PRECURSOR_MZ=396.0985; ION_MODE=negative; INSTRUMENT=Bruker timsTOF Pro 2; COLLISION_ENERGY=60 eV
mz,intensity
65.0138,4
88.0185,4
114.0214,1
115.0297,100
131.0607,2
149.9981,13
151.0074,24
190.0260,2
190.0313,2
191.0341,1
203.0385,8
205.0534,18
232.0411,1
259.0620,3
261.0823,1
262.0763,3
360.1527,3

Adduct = [M-H]-
Neutral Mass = 397.1054
Formula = C18H16ClN7O2
Fragments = 65.0138 C3HN2-
Smiles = Cc1c(NC(=O)c2ccc(-n3cnnn3)cc2Cl)cccc1N1CCNC1=O
